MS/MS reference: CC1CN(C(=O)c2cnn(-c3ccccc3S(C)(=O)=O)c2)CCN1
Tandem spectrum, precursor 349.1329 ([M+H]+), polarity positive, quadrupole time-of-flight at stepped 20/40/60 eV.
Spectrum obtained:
114.047=7|143.037=17|159.032=5|170.049=5|222.023=6|249.034=100|349.134=24
Ion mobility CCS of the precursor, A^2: 180.9
